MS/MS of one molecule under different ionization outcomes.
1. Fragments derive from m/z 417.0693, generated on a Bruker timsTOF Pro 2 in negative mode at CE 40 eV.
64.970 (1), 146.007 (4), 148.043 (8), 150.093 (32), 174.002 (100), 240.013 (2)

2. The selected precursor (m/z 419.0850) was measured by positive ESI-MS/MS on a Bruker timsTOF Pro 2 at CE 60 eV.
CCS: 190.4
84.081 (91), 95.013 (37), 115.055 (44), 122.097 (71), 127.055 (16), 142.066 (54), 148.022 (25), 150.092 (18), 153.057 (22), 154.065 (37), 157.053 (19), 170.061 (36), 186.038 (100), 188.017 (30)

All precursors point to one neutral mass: 418.0766 from 417.0693 as [M-H]-, 418.0777 from 419.0850 as [M+H]+.
1. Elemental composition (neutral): C18H18N4O4S2
2. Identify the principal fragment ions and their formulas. from the [M+H]+ precursor, 170.061 C11H8NO+, 142.066 C10H8N+, 95.013 C5H3O2+, 84.081 C5H10N+
3. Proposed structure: O=C(Nc1ccc(-c2csnn2)cc1)c1ccc(S(=O)(=O)N2CCCCC2)o1
4. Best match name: 5-(piperidine-1-sulfonyl)-N-[4-(1,2,3-thiadiazol-4-yl)phenyl]furan-2-carboxamide
